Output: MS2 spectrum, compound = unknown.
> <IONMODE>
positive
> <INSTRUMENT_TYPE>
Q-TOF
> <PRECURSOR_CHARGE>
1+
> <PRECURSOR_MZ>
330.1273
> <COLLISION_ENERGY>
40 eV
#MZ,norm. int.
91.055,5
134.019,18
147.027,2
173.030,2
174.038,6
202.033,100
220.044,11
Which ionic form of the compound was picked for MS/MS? [M+H]+. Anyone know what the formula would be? C17H19N3O2S. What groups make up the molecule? amide; benzene ring; pyrrolidine; thiazole. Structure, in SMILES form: CC1CN(C(=O)c2csc(Cc3ccccc3)n2)CC1C(N)=O.
